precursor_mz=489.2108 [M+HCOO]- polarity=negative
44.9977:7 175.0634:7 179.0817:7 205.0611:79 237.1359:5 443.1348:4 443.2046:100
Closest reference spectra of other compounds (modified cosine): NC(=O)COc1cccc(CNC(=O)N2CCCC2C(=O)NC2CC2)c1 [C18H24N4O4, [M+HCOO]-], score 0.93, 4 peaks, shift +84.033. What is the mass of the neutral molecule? 444.2121. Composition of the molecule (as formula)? C21H28N6O5. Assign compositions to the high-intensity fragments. 443.2046 C21H27N6O5-, 237.1359 C11H17N4O2-, 205.0611 C10H9N2O3-. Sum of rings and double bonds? 11. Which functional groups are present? amide, nitro, urea, benzene ring, morpholine, pyrazole. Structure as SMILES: CCC(NC(=O)Nc1cnn(CC(=O)N2CC(C)OC(C)C2)c1)c1cccc([N+](=O)[O-])c1. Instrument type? Orbitrap ID-X. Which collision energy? NCE 20.
